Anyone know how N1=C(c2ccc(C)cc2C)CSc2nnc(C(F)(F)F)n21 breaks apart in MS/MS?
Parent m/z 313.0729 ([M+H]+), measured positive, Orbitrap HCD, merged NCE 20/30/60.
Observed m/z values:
strong (>30%): 132.0806 [C9H10N+] 313.0727 [C13H12F3N4S+] 117.0569 176.0528 [C10H10NS+] 145.0885
medium (5-30%): 181.9993 [C4H3F3N3S+] 144.0806 [C10H10N+] 200.0099 105.0695 [C8H9+] 298.0495 [C12H9F3N4S+] 130.0649 [C9H8N+] 138.0270 [C3H3F3N3+]
weak (<5%): 44.9792 [CHS+] 133.9866 133.0756 90.0146 123.0801 114.0294 79.0539 280.0932 [C13H11F3N4+]
